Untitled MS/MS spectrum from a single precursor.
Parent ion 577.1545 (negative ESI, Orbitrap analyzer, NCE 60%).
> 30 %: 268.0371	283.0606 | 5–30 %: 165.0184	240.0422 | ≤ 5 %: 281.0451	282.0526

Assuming [M-H]-, subtracting the adduct gives 577.1545 + 1.0073 = 578.1618 Da for the neutral.
Entry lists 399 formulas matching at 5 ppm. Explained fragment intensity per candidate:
C27H33Cl2N4O4P +0.2 ppm, 100%
C22H24F2N10O5S -0.4 ppm, 100%
C27H30O14 -3.1 ppm, 97%
Result: C27H30O14 (-3.1 ppm, RDBE 13). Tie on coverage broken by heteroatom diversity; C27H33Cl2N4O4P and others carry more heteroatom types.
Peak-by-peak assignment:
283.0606 C16H11O5-, loss of C11H18O9
282.0526 C16H10O5-, loss of C11H19O9
268.0371 C15H8O5-, loss of C12H21O9
240.0422 C14H8O4-, loss of C13H21O10
Cleavage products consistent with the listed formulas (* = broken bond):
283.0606 *Oc1cc(OC)cc2oc(-c3ccc(O)cc3)cc(=O)c12
282.0526 *Oc1cc(OC)cc2oc(-c3ccc(O)cc3)cc(=O)c12
268.0371 *Oc1cc(O*)c2c(=O)cc(-c3ccc(O)cc3)oc2c1
Matched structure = Yuankanin, C27H30O14, COc1cc(OC2OC(COC3OCC(O)C(O)C3O)C(O)C(O)C2O)c2c(=O)cc(-c3ccc(O)cc3)oc2c1
Origin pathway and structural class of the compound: Shikimates and Phenylpropanoids / Flavonoids
Source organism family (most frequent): Thymelaeaceae
